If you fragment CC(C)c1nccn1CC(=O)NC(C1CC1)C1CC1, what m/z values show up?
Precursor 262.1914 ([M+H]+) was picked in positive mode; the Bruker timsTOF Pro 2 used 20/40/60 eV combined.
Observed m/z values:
strong (>30%): 111.0921 168.1136 262.1917
medium (5-30%): 95.0607 96.0685 109.0765
weak (<5%): 69.0446 123.0916 126.0665 151.0871 152.0834 153.0897
Ion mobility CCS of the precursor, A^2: 167.1
